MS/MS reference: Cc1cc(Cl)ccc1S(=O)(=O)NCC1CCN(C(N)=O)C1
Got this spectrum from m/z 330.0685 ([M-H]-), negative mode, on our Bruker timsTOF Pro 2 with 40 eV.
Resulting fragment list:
strong (>30%): 287.063 [C12H16ClN2O2S-]. medium (5-30%): 125.017 [C7H6Cl-], 140.028, 163.054 [C5H11N2O2S-], 188.979 [C7H6ClO2S-], 223.101. weak (<5%): 170.969 [C7H4ClOS-].
Collision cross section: 182.7
